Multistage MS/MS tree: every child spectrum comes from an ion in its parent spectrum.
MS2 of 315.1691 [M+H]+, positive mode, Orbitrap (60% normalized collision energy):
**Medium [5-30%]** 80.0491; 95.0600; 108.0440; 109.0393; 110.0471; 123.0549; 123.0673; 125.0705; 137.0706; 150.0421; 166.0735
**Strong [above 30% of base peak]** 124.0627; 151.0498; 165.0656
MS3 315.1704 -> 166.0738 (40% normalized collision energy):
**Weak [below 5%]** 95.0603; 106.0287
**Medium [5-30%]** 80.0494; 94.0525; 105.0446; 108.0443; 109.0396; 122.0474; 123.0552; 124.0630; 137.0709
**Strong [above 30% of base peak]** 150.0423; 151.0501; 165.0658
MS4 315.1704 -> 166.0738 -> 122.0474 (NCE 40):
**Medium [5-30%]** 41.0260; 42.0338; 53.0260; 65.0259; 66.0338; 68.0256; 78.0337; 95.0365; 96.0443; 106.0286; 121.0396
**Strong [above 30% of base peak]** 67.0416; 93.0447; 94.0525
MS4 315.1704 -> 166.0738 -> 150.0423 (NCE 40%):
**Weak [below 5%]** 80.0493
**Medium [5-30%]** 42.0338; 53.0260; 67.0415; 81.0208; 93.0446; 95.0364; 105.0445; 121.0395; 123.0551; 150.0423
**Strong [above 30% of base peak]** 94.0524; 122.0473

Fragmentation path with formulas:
C18H23N2O3+ -(C10H13O)-> C8H10N2O2+ -(C2H4O)-> C6H6N2O+
C18H23N2O3+ -(C10H13O)-> C8H10N2O2+ -(CH4)-> C7H6N2O2+
Formula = C18H22N2O3
Smiles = CC(C)(C)c1ccc(OCC(=O)Nc2ccc(OC)nc2)cc1
